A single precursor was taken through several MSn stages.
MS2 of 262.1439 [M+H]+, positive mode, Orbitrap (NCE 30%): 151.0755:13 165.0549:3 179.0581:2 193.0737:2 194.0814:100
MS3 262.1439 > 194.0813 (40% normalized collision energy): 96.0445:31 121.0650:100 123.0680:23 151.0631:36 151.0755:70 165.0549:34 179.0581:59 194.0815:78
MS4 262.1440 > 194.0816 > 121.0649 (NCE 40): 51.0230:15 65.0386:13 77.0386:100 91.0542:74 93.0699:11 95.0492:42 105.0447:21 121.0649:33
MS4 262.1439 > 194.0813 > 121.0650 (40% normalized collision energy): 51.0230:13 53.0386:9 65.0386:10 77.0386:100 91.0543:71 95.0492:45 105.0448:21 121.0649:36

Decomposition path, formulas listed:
C15H20NO3+ -(C5H8)-> C10H12NO3+ -(C2H3NO2)-> C8H9O+
C15H20NO3+ -(C5H8)-> C10H12NO3+ -(C2H3NO2)-> C8H9O+
- Formula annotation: C15H19NO3
- What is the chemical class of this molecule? Isoindolines
- Biosynthetic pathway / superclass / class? Alkaloids > Pseudoalkaloids
- Give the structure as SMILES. COc1c(C)c(OCC=C(C)C)cc2c1CNC2=O
- Identify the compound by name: Zinnimidine
- Which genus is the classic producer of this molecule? Alternaria
